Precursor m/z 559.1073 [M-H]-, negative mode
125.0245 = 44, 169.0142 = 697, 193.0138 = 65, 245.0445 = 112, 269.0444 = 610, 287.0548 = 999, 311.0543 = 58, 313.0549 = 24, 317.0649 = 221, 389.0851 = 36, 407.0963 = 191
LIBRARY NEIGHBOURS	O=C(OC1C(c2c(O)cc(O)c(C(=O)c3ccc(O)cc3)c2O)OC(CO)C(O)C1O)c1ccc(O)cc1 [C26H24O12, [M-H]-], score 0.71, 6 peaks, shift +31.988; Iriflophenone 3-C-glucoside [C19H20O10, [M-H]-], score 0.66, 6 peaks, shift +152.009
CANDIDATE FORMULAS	C17H23F3N6O10S (-0.5 ppm), C32H21N2O6P (+1.5 ppm), C26H24O14 (-3.6 ppm), C19H26F2N2O13S (+3.9 ppm); 395 CHNOPSFCl formulas within 5 ppm
FORMULA	C26H24O14
FRAGMENTS	407.0963 C19H19O10-; 317.0649 C16H13O7-; 287.0548 C15H11O6-; 269.0444 C15H9O5-; 169.0142 C7H5O5-
DIAGNOSTIC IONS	169.0142 = gallate
SMILES	O=C(OC1C(c2c(O)cc(O)c(C(=O)c3ccc(O)cc3)c2O)OC(CO)C(O)C1O)c1cc(O)c(O)c(O)c1
INSTRUMENT	Orbitrap ID-X
COLLISION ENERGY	NCE 30%
